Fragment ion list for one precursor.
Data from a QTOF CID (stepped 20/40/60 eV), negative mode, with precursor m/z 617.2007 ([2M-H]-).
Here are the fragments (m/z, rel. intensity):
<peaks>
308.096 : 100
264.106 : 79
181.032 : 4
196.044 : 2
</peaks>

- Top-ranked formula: C15H19NO4S
- Putative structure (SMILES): O=C(O)C1CCCN(S(=O)(=O)c2ccc3c(c2)CCC3)C1
